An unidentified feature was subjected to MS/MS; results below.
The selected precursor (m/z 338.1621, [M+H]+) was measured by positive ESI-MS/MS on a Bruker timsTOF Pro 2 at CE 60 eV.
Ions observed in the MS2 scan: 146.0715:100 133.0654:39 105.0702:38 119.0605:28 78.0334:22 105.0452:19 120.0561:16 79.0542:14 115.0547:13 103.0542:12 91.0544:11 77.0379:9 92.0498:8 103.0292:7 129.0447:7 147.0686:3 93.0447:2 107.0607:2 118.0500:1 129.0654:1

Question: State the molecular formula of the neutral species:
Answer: C18H19N5O2
Question: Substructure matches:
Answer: alcohol; nitrile; urea; benzene ring; pyridine
Question: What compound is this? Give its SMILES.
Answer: N#Cc1cccnc1NCCNC(=O)NC1c2ccccc2CC1O
